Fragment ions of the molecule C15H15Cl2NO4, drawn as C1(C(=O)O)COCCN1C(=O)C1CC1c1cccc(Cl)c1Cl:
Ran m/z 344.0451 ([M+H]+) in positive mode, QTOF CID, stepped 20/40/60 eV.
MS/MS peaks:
strong (>30%): 212.987 [C10H7Cl2O+] 178.019
medium (5-30%): 298.041 [C14H14Cl2NO2+] 150.024 [C9H7Cl+] 149.016 [C9H6Cl+] 132.066 [C5H10NO3+] 115.055 [C9H7+] 86.060 [C4H8NO+]
weak (<5%): 344.046 [C15H16Cl2NO4+] 177.011 [C10H6ClO+] 143.050 [C10H7O+]
